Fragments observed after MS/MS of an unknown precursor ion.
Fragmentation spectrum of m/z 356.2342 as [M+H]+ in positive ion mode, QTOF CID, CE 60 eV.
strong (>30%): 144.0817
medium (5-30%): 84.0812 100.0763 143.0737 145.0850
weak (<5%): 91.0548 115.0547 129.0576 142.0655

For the [M+H]+ case the neutral comes to 356.2342 - 1.0073 = 355.2269 Da.
Filtering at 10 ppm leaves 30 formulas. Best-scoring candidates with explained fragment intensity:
C12H31FN7O2P +2.4 ppm, 88%
C21H29N3O2 +2.7 ppm, 100%
C14H26FN9O +7.0 ppm, 90%
C26H29N -8.7 ppm, 80%
Highest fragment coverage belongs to C21H29N3O2, which deviates by +2.7 ppm and has RDBE 9.
Proposed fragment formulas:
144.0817 C10H10N+, loss of C11H20N2O2
143.0737 C10H9N+, loss of C11H21N2O2
142.0655 C10H8N+, loss of C11H22N2O2
115.0547 C9H7+, loss of C12H23N3O2
100.0763 C5H10NO+, loss of C16H20N2O; methylene-morpholinium
84.0812 C5H10N+, loss of C16H20N2O2
Fragment-to-structure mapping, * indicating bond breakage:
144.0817 *Cc1c[nH]c2ccc(C)cc12
143.0737 *Cc1c[nH]c2ccc(C)cc12
142.0655 *Cc1c[nH]c2ccc(C)cc12
100.0763 *CN1CCOCC1
The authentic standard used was 3-(5-methyl-1H-indol-3-yl)-1-{3-[(morpholin-4-yl)methyl]pyrrolidin-1-yl}propan-1-one, C21H29N3O2, SMILES Cc1ccc2[nH]cc(CCC(=O)N3CCC(CN4CCOCC4)C3)c2c1.
